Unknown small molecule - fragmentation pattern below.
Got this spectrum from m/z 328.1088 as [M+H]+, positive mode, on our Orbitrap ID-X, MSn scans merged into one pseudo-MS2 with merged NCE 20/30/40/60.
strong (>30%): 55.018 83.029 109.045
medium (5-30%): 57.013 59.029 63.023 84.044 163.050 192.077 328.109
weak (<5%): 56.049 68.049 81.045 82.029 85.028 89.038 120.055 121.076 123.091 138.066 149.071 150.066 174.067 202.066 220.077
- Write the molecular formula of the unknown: C17H14FN3O3
- Substructure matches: amide; benzene ring; furan; aryl fluoride
- Please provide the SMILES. O=C(Cc1ccc(F)cc1)N1CC(c2nc(-c3ccco3)no2)C1
